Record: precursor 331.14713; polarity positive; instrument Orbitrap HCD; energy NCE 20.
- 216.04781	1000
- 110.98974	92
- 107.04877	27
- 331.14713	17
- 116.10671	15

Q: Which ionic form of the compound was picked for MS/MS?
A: [M+H]+
Q: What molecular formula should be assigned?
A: C18H22N2O2S
Q: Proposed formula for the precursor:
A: C18H23N2O2S+
Q: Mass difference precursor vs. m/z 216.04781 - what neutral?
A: C6H13NO
Q: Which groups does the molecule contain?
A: amide, tertiary amine, benzene ring, morpholine, thiophene
Q: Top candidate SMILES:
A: CC1CN(Cc2ccc(NC(=O)c3cccs3)cc2)CC(C)O1
